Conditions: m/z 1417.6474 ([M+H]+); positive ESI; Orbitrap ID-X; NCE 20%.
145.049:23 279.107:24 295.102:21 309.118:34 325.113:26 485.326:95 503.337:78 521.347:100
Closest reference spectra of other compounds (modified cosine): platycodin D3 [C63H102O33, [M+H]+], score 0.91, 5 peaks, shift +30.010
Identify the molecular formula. C64H104O34
What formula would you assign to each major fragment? 325.113 C12H21O10+, 309.118 C12H21O9+, 279.107 C11H19O8+
Name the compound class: Prenol lipids
Predicted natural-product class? Terpenoids > Triterpenoids
Report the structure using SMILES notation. CC1OC(OC2C(OC(=O)C34CCC(C)(C)CC3C3=CCC5C6(C)CC(O)C(OC7OC(COC8OC(COC9OC(CO)C(O)C(O)C9O)C(O)C(O)C8O)C(O)C(O)C7O)C(CO)(CO)C6CCC5(C)C3(C)CC4O)OCC(O)C2O)C(O)C(O)C1OC1OCC(O)C(O)C1O
Name: Deapi-platycoside E
